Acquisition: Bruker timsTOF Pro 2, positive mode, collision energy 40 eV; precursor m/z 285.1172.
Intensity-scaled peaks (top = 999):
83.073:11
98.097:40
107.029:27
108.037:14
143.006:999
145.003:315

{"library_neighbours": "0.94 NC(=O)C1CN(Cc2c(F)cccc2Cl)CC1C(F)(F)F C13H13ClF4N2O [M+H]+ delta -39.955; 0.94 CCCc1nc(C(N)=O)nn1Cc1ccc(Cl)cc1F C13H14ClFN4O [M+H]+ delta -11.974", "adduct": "[M+H]+", "formula": "C14H18ClFN2O", "fragments": "143.006 C7H5ClF+, 98.097 C6H12N+", "rdbe": "6", "groups": "amide; secondary amine; benzene ring; aryl fluoride; aryl chloride", "smiles": "c1(CNC2CCCC2C(=O)NC)ccc(Cl)cc1F", "name": "2-{[(4-chloro-2-fluorophenyl)methyl]amino}-N-methylcyclopentane-1-carboxamide"}
